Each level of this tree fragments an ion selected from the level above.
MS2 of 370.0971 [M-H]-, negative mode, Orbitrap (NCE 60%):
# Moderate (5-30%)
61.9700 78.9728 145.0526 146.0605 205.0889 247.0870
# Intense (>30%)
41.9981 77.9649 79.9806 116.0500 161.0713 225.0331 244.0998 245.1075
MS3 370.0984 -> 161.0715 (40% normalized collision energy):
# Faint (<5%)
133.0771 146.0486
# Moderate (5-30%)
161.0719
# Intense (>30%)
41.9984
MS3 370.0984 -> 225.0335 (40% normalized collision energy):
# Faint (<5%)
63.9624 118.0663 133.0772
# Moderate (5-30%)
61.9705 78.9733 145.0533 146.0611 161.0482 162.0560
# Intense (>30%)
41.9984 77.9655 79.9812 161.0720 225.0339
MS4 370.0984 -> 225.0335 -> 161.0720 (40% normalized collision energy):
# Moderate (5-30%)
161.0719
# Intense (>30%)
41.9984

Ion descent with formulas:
C17H16N5O3S- -(C8H7N3)-> C9H9N2O3S-
Formula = C17H17N5O3S
Smiles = Cc1cc(S(N)(=O)=O)cc(NC(=O)c2cccc(-n3ccnn3)c2)c1C
